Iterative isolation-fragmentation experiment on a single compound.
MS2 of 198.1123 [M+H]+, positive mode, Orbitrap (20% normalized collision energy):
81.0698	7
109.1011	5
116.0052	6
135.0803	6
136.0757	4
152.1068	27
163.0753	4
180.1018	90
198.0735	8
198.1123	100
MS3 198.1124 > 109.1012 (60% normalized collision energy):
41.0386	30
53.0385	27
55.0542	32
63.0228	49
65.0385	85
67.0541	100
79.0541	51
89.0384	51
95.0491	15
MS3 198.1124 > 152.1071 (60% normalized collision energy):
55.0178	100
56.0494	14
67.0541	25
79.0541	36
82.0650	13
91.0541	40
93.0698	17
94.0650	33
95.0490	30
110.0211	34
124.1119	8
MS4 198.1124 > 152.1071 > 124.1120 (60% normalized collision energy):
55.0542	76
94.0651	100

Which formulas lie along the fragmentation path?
C10H16NO3+ -(C2H3NO3)-> C8H13+
C10H16NO3+ -(CH2O2)-> C9H14NO+ -(CO)-> C8H14N+
FORMULA	C10H15NO3
SMILES	O=C1CC(C(=O)O)C2CCCCC2N1
